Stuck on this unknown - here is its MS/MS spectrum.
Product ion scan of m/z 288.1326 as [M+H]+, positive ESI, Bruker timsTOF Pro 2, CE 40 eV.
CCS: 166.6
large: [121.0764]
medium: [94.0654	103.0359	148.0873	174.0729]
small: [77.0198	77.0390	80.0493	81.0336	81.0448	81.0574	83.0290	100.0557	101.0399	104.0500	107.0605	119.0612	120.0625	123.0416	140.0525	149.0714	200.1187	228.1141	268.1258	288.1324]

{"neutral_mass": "287.1245", "precursor_ion": "C13H17F3N3O+", "fragments": "228.1141 C13H14N3O+; 174.0729 C8H10F2NO+; 149.0714 C8H9N2O+; 148.0873 C8H10N3+; 121.0764 C7H9N2+; 103.0359 C5H5F2+; 94.0654 C6H8N+; 83.0290 C5H4F+", "formula": "C13H16F3N3O", "rdbe": "6", "groups": "amide, pyrazole, trifluoromethyl", "smiles": "O=C(NCC1(C(F)(F)F)CC1)C1CCc2[nH]ncc2C1"}
